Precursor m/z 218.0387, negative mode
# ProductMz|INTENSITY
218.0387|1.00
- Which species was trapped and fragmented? [M-H]-
- Assigned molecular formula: C10H9N3OS
- Candidate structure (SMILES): n1c(SC)[nH]nc(-c2ccccc2)c1=O
- MS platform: Orbitrap ID-X
- Energy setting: NCE 20
